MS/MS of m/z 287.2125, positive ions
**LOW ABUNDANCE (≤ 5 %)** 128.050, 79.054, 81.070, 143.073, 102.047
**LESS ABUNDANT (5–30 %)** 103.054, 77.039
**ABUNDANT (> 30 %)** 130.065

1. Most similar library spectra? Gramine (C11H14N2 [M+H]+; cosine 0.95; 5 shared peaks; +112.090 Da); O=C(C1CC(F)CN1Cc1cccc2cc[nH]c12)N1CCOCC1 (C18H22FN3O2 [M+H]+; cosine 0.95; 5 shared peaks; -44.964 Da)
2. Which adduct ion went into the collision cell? [M+H]+
3. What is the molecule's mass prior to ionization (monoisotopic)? 286.2045
4. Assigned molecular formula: C18H26N2O
5. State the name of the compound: 3-{[4-(1H-indol-3-yl)butan-2-yl]amino}cyclohexan-1-ol
6. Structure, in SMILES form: CC(CCc1c[nH]c2ccccc12)NC1CCCC(O)C1
7. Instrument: Bruker timsTOF Pro 2
8. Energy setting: 60 eV
9. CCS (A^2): 166.4
